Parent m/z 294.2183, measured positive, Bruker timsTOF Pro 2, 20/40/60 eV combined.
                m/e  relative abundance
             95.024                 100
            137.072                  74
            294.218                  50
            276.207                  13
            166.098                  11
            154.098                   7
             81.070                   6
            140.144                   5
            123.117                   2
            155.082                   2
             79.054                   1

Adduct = [M+H]+
Neutral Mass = 293.2103
Precursor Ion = C16H28N3O2+
Fragments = 276.207 C16H26N3O+; 166.098 C8H12N3O+; 154.098 C7H12N3O+; 140.144 C9H18N+; 137.072 C7H9N2O+; 95.024 C4H3N2O+; 81.070 C6H9+
Neutral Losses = H2O (water) to 276.207
Formula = C16H27N3O2
Rdbe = 5
Groups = amide; alcohol; pyrazole
Smiles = CC(C)n1ccc(C(=O)NCC(CO)C2CCCCC2)n1
Name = N-(2-cyclohexyl-3-hydroxypropyl)-1-(propan-2-yl)-1H-pyrazole-3-carboxamide
